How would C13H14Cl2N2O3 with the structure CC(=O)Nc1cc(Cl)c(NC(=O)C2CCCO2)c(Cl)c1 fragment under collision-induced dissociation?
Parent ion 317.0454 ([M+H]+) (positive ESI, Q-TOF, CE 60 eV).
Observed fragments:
71.0494	10
105.0459	4
114.0113	2
141.0222	15
142.0296	100
143.0261	2
174.9835	22
Collision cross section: 169.0
